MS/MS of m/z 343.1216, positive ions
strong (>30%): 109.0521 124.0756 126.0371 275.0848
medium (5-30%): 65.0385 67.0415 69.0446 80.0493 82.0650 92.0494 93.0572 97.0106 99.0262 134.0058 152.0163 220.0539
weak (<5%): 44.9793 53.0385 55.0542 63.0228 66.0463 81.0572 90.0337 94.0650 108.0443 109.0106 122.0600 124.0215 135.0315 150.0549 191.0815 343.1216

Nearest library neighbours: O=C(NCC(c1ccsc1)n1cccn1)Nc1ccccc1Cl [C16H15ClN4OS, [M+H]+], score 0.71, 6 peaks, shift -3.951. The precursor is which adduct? [M+H]+. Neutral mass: 342.1150. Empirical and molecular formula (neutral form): C17H18N4O2S. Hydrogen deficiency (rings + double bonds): 11. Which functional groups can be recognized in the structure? methoxy; urea; benzene ring; thiophene; pyrazole. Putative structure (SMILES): COc1ccccc1NC(=O)NCC(c1cccs1)n1cccn1. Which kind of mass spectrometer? Orbitrap ID-X, MSn scans merged into one pseudo-MS2. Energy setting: stepped or merged NCE 15/20/40/60.
